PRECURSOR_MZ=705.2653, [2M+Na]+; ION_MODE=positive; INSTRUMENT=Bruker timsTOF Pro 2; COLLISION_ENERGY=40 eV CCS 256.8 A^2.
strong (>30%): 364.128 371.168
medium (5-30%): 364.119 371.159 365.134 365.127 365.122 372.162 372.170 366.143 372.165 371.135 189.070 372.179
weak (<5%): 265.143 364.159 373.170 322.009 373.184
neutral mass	341.1376
formula	C18H19N3O4
precursor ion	C36H38N6NaO8+
fragments	364.128 C18H19N3NaO4+
groups	amide; lactam; methoxy; benzene ring; pyridine
name	1-(2,4-dimethoxyphenyl)-5-oxo-N-(pyridin-4-yl)pyrrolidine-3-carboxamide
smiles	COc1ccc(N2CC(C(=O)Nc3ccncc3)CC2=O)c(OC)c1
